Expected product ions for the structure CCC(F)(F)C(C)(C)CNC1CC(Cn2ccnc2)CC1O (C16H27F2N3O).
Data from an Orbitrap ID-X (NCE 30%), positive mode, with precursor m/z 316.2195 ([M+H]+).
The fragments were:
69.0447	18
97.0647	6
98.0964	3
108.0807	3
126.0912	50
194.1287	66
228.1759	14
230.1716	2
248.1820	100
296.2137	2
316.2194	34
